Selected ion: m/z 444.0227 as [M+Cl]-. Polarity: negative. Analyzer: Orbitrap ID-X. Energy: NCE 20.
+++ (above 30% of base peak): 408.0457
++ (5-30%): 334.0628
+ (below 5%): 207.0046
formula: C18H14F3N3OS2
smiles: O=C(CSc1ncnc2sc3c(c12)CCC3)Nc1cccc(C(F)(F)F)c1
